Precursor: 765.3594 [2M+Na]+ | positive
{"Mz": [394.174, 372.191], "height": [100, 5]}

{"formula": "C20H25N3O4", "fragments": "394.174 C20H25N3NaO4+", "instrument": "Bruker timsTOF Pro 2", "collision_energy": "20 eV", "ccs": "266.6"}
